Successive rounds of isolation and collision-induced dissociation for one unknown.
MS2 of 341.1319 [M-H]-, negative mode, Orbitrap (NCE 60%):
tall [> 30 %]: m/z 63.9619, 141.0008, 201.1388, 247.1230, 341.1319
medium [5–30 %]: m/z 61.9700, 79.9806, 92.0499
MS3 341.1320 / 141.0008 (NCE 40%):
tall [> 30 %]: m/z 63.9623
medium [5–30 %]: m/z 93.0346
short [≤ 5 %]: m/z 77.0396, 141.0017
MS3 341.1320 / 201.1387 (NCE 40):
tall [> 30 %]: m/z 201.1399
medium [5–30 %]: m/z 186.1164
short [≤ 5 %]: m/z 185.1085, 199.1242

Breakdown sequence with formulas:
C19H21N2O2S-, minus C13H16N2 gives C6H5O2S-
C19H21N2O2S-, minus C6H4O2S gives C13H17N2-
formula: C19H22N2O2S
smiles: CC(C)c1cccc(C(C)C)c1NC1=NS(=O)(=O)c2ccccc21
